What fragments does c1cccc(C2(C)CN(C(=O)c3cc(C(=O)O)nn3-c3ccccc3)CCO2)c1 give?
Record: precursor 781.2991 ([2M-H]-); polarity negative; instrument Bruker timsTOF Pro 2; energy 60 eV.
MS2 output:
[119.0270, 88]
[119.0511, 89]
[143.0643, 90]
[166.0667, 127]
[183.0956, 74]
[346.1558, 999]
Ion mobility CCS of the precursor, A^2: 264.6
